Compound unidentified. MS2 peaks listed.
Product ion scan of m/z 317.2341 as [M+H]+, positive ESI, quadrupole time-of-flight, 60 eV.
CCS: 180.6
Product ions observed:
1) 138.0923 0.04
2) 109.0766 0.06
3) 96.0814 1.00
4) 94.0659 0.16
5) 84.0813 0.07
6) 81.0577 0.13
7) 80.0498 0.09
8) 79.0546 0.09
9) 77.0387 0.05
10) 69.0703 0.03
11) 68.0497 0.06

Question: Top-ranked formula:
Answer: C18H28N4O
Question: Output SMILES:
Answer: c1c(C)nn(CC2CCCN2Cc2ncc(C(C)(C)C)o2)c1C
Question: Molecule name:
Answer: 5-tert-butyl-2-({2-[(3,5-dimethyl-1H-pyrazol-1-yl)methyl]pyrrolidin-1-yl}methyl)-1,3-oxazole
